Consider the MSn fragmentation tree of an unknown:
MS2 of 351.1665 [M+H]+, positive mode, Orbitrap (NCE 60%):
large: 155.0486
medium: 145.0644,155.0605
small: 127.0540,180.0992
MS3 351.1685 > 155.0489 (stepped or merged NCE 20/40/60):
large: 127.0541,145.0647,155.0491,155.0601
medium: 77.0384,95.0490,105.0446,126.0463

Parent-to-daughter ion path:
C19H22F3N2O+ -(C8H15F3N2)-> C11H7O+
What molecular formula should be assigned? C19H21F3N2O
Suggested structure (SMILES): O=C(NCC1CCN(CC(F)(F)F)CC1)c1cccc2ccccc12
